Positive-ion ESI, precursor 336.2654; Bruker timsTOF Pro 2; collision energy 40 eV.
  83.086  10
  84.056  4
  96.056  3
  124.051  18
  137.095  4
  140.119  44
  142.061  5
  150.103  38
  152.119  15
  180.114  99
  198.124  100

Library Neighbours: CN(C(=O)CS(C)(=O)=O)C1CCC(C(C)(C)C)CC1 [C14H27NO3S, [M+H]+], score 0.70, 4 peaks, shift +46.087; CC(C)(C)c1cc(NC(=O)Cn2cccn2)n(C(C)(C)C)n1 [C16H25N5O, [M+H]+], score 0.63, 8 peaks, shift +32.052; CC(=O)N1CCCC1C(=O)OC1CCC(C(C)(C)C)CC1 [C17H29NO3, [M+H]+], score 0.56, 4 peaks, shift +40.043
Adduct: [M+H]+
Neutral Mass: 335.2573
Formula: C19H33N3O2
Precursor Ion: C19H34N3O2+
Fragments: 198.124 C9H16N3O2+; 180.114 C9H14N3O+; 152.119 C8H14N3+; 150.103 C8H12N3+; 140.119 C7H14N3+; 83.086 C6H11+
Smiles: CC(C)(C)c1cc(NC(=O)COC2CCCCC2)n(C(C)(C)C)n1
